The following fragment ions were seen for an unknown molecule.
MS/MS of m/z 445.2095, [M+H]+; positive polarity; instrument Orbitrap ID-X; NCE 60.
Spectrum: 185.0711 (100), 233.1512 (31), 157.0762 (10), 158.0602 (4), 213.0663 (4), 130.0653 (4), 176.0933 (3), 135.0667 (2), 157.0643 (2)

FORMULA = C23H24N8O2
SMILES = O=c1ccc(-c2ccccc2)nn1CC(=O)N1CCCN(c2ccc3nnc(C)n3n2)CC1
